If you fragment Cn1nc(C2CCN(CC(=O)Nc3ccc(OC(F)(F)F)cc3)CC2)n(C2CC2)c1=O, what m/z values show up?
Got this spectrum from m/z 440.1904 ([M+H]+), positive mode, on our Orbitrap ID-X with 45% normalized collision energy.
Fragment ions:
70.065;13 (C4H8N+)
96.081;15 (C6H10N+)
192.113;60 (C10H14N3O+)
235.155;100 (C12H19N4O+)
